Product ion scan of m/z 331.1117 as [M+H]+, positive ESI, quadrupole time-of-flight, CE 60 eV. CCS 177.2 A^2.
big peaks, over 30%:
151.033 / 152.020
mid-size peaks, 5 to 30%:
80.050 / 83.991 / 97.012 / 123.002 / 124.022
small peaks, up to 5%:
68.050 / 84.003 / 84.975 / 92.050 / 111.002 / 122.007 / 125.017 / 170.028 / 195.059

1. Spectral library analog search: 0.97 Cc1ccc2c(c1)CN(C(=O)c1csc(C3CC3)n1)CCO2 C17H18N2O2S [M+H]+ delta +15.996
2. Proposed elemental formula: C17H18N2O3S
3. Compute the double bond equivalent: 10
4. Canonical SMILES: COc1ccc2c(c1)CN(C(=O)c1csc(C3CC3)n1)CCO2
